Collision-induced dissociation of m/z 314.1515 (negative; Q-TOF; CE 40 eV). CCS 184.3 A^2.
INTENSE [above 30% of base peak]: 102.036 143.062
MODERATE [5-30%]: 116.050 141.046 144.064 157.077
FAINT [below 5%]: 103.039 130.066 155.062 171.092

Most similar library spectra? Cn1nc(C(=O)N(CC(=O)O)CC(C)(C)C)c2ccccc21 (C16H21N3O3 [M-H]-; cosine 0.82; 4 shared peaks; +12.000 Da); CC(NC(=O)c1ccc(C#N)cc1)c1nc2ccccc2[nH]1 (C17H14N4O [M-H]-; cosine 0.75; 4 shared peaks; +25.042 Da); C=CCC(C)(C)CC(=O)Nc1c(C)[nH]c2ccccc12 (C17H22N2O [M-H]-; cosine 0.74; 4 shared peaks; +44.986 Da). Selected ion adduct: [M-H]-. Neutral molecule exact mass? 315.1583. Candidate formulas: C9H23ClFN7O2 (+0.6 ppm), C17H21N3O3 (+1.5 ppm), C13H25F3NO2P (+4.0 ppm), C12H19F2N7O (-10.0 ppm); 34 CHNOPSFCl formulas within 10 ppm. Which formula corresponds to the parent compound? C17H21N3O3. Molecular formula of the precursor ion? C17H20N3O3-. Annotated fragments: 157.077 C10H9N2-, 143.062 C9H7N2-, 141.046 C9H5N2-, 116.050 C8H6N-, 102.036 C7H4N-. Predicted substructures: carboxylic acid, tertiary amine, nitrile, benzene ring, piperazine. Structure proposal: N#Cc1cccc(CN2CCN(C3(C(=O)O)CCOC3)CC2)c1.
